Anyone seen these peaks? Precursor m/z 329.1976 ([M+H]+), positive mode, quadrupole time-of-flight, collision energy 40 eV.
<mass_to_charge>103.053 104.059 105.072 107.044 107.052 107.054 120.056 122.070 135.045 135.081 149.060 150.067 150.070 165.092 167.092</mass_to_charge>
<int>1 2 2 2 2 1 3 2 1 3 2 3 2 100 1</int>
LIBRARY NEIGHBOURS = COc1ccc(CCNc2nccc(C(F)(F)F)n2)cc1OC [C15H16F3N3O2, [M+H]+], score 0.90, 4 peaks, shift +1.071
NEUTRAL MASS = 328.1899
FORMULA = C18H24N4O2
FRAGMENTS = 165.092 C10H13O2+; 120.056 C6H6N3+
SMILES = COc1cc(C)c(CN2CCN(c3cnccn3)CC2)cc1OC
